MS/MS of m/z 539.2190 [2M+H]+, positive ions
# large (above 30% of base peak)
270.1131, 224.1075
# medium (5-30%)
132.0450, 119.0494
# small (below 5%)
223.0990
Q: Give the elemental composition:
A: C16H15NO3
Q: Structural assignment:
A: Cc1cccc(C(=O)Nc2cccc(CC(=O)O)c2)c1
Q: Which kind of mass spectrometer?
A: Bruker timsTOF Pro 2
Q: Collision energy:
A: stepped 20/40/60 eV
Q: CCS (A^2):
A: 219.4
